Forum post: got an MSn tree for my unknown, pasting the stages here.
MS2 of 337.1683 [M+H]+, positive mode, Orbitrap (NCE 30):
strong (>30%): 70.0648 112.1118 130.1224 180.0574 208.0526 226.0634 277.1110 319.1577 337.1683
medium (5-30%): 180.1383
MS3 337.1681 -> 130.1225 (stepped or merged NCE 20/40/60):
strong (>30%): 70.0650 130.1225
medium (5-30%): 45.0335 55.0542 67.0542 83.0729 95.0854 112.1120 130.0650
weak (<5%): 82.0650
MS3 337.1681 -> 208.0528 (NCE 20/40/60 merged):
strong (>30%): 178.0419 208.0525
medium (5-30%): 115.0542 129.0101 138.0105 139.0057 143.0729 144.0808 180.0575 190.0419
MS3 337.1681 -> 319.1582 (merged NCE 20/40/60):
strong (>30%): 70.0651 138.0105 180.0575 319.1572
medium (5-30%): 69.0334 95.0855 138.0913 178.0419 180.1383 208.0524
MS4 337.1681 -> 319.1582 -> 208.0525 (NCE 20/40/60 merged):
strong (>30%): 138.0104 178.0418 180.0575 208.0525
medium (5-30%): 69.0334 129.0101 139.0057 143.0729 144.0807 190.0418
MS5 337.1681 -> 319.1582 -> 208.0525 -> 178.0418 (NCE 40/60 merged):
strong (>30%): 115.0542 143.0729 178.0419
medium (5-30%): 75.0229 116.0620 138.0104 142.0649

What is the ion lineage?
C18H26ClN2O2+ -(C11H10ClNO)-> C7H16NO+
C18H26ClN2O2+ -(C7H15NO)-> C11H11ClNO+
C18H26ClN2O2+ -(H2O)-> C18H24ClN2O+ -(C7H13N)-> C11H11ClNO+ -(CH2O)-> C10H9ClN+
Question: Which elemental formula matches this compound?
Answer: C18H25ClN2O2
Question: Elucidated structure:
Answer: CC(O)CC1CCCN1C(=O)C1CCN(c2ccccc2Cl)C1
Question: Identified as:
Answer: 1-{1-[1-(2-chlorophenyl)pyrrolidine-3-carbonyl]pyrrolidin-2-yl}propan-2-ol
